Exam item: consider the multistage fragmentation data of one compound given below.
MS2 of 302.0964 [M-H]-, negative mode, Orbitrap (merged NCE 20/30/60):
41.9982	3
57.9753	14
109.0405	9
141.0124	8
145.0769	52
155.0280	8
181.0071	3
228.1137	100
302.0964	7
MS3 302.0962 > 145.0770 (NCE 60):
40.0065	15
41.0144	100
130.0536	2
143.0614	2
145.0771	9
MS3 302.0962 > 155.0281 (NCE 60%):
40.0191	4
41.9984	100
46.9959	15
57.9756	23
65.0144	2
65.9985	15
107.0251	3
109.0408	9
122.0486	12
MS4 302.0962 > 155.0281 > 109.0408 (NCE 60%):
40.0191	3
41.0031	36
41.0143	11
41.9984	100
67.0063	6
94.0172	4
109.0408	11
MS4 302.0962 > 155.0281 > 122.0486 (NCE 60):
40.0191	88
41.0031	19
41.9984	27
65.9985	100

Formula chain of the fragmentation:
C15H16N3O2S- -(C9H9NO)-> C6H7N2OS- -(CH2S)-> C5H5N2O-
C15H16N3O2S- -(C9H9NO)-> C6H7N2OS- -(HS)-> C6H6N2O-
formula: C15H17N3O2S
smiles: Cc1ccc(C)c(NC(=O)CSc2nc(=O)cc(C)[nH]2)c1
